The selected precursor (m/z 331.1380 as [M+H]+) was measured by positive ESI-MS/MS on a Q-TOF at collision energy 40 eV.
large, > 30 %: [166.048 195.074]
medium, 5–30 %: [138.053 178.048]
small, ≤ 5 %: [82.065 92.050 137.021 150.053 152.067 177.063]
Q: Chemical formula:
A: C14H17F3N4O2
Q: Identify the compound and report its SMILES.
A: c1cncc(CNC(=O)CN2CC(C(N)=O)C(C(F)(F)F)C2)c1
Q: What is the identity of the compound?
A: (3S,4S)-1-({[(pyridin-3-yl)methyl]carbamoyl}methyl)-4-(trifluoromethyl)pyrrolidine-3-carboxamide
